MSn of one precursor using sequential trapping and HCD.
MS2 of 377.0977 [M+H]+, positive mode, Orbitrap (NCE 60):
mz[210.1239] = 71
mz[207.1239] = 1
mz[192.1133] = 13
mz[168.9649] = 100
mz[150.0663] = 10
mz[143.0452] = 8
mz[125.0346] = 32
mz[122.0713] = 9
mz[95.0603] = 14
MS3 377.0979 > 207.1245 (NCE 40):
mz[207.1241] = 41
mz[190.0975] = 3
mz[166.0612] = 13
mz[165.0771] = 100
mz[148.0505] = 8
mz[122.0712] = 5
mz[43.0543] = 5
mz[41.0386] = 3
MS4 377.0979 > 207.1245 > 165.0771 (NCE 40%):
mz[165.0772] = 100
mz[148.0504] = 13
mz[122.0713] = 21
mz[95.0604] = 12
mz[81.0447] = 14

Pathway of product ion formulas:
C17H22BrN4O+ -(C7H7Br)-> C10H15N4O+ -(C3H6)-> C7H9N4O+
Q: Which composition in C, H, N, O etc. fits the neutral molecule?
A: C17H21BrN4O
Q: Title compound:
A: N-[(4-BROMOPHENYL)METHYL]-7-PROPYL-5H,6H,7H,8H-IMIDAZO[1,2-A]PYRAZINE-2-CARBOXAMIDE
Q: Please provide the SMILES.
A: CCCN1CCn2cc(C(=O)NCc3ccc(Br)cc3)nc2C1
